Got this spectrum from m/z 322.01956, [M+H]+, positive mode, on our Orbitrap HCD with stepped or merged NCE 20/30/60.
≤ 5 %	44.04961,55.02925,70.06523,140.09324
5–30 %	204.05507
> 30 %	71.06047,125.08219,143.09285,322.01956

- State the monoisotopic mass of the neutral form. 321.0121
- Empirical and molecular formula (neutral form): C9H12ClN5O2S2
- Any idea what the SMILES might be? CN(C)c1n[nH]c(CNS(=O)(=O)c2sccc2Cl)n1
